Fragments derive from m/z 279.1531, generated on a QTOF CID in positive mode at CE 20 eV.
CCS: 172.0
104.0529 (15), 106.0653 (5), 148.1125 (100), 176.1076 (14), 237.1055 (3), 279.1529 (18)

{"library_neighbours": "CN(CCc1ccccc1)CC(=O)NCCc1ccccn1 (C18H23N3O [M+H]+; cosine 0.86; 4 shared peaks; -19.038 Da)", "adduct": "[M+H]+", "neutral_mass": "278.1453", "formula": "C15H22N2OS", "precursor_ion": "C15H23N2OS+", "fragments": "237.1055 C12H17N2OS+; 176.1076 C11H14NO+; 148.1125 C10H14N+; 106.0653 C7H8N+; 104.0529 C4H10NS+", "groups": "amide, aniline nitrogen, thioether, benzene ring", "smiles": "CC(C)Nc1ccc(CC(=O)N2CCSCC2)cc1", "name": "2-{4-[(propan-2-yl)amino]phenyl}-1-(thiomorpholin-4-yl)ethan-1-one"}
